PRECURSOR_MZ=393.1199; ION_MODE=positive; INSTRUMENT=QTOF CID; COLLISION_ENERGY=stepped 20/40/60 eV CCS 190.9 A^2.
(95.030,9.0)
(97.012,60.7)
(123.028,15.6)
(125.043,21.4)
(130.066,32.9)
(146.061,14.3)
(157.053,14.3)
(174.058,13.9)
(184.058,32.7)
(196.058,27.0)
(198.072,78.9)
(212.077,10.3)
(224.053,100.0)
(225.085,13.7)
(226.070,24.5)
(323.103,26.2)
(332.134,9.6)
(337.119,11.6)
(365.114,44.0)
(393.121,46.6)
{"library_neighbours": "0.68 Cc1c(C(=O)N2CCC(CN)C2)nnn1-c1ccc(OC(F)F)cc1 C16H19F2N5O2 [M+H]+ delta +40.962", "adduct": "[M+H]+", "candidate_formulas": "C13H30ClN2O3PS2 (+0.6 ppm), C18H18F2N4O2S (+2.0 ppm), C16H22ClFN2O6 (-6.2 ppm), C16H26ClN2O3PS (+9.2 ppm); 165 CHNOPSFCl formulas within 10 ppm", "formula": "C18H18F2N4O2S", "smiles": "Cc1c(C(=O)NCCCc2cccs2)nnn1-c1ccc(OC(F)F)cc1"}
